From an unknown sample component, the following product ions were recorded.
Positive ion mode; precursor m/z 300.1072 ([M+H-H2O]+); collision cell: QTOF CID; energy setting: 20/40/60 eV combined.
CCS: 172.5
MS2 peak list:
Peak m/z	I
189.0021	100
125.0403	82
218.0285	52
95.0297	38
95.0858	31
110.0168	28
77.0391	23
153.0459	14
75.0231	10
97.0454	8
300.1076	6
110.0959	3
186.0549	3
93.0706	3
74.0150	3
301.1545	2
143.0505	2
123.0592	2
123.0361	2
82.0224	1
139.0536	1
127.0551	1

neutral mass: 317.1097
precursor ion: C14H19FNO3S+
fragments: 218.0285 C8H9FNO3S+; 189.0021 C7H6FO3S+; 125.0403 C7H6FO+
diagnostic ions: 77.0391 = phenyl
formula: C14H20FNO4S
rdbe: 5
groups: alcohol, methoxy, sulfonamide, benzene ring, aryl fluoride
smiles: C1(O)CCCCC1CNS(=O)(=O)c1ccc(F)c(OC)c1
